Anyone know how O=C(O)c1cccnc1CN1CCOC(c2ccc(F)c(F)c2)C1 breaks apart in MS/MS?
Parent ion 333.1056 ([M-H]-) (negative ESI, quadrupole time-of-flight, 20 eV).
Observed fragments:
INTENSE, over 30%	333.1043 [C17H15F2N2O3-], 155.0315 [C8H5F2O-], 127.0360 [C7H5F2-]
MODERATE, 5 to 30%	289.1152 [C16H15F2N2O-], 259.1054 [C15H13F2N2-], 119.0613 [C7H7N2-], 113.0205 [C6H3F2-]
FAINT, up to 5%	157.0472 [C8H7F2O-], 133.0773 [C8H9N2-], 92.0499 [C6H6N-]
